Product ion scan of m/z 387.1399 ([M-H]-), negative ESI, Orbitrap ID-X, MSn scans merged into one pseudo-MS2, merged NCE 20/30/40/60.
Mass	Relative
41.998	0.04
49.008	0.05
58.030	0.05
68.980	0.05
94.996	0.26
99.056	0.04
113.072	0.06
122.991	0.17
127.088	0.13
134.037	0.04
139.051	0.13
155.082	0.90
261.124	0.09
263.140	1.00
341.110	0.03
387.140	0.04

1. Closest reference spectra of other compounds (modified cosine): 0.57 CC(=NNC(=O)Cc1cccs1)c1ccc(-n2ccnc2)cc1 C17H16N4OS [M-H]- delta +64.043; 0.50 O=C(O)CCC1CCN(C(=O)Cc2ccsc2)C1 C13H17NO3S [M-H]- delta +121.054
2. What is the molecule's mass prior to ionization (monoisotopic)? 388.1457
3. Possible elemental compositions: C10H22F6N6OS (-2.1 ppm), C15H27F2O7P (+2.4 ppm), C10H23ClF2N10S (-3.3 ppm), C20H24N2O4S (+3.9 ppm), C15H22ClF5N4 (+4.8 ppm); 62 CHNOPSFCl formulas within 5 ppm
4. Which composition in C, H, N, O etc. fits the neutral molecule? C20H24N2O4S
5. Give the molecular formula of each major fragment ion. 263.140 C14H19N2O3-; 261.124 C14H17N2O3-; 155.082 C7H11N2O2-; 139.051 C6H7N2O2-; 127.088 C6H11N2O-; 122.991 C6H3OS-; 113.072 C5H9N2O-; 94.996 C5H3S-
6. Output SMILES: COc1ccc(C(O)CNC(=O)C2CCCN2C(=O)Cc2cccs2)cc1
